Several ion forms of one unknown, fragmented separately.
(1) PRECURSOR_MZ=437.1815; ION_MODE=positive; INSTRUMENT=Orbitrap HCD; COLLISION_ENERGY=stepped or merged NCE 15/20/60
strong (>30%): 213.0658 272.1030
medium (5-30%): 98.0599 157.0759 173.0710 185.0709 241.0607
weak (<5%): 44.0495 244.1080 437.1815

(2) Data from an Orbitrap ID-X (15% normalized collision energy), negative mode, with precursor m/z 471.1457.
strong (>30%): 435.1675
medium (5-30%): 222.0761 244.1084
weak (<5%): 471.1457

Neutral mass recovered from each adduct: 436.1742 from 437.1815 as [M+H]+; 436.1763 from 471.1457 as [M+Cl]-.
{"formula": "C23H24N4O5", "fragments": "from the [M+H]+ precursor, 272.1030 C14H14N3O3+; 241.0607 C13H9N2O3+; 213.0658 C12H9N2O2+; 173.0710 C10H9N2O+; 157.0759 C10H9N2+", "name": "ETHYL 3-(2-{3-[2-(METHYLCARBAMOYL)ETHYL]-2-OXO-1,2-DIHYDROQUINOXALIN-1-YL}ACETAMIDO)BENZOATE", "smiles": "CCOC(=O)c1cccc(NC(=O)Cn2c(=O)c(CCC(=O)NC)nc3ccccc32)c1"}
